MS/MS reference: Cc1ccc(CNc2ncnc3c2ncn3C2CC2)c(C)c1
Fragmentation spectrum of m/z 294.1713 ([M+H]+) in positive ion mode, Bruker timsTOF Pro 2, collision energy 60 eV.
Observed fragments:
77.0390 / 18
78.0463 / 7
79.0551 / 5
91.0548 / 80
93.0705 / 6
103.0547 / 20
104.0626 / 23
115.0548 / 12
117.0705 / 22
119.0859 / 100
136.0619 / 3
Ion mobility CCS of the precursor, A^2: 169.8
